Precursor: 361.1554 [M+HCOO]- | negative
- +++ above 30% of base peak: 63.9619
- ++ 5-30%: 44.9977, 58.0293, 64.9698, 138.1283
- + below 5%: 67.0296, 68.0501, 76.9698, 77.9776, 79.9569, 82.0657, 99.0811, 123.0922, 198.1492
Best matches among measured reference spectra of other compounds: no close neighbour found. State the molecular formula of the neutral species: C13H24N4O3S. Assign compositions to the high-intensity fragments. 138.1283 C9H16N-; 64.9698 HO2S-; 63.9619 O2S-. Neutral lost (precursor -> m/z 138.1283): C5H9N3O5S. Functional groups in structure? sulfonamide. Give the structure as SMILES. CCC(CC)C1CC(NS(=O)(=O)c2cn(C)nn2)CCO1. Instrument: Orbitrap ID-X. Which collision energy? NCE 60%.
